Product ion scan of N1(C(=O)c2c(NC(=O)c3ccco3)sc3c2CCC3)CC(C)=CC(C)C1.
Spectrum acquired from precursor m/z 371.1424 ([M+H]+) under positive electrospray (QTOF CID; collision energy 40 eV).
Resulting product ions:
mass=260.0380, height=1000 <C13H10NO3S+>; mass=232.0430, height=37 <C12H10NO2S+>; mass=204.0488, height=36 <C11H10NOS+>; mass=192.0120, height=208 <C9H6NO2S+>; mass=112.1132, height=145 <C7H14N+>
mass=95.0139, height=463 <C5H3O2+>; mass=83.0867, height=26 <C6H11+>
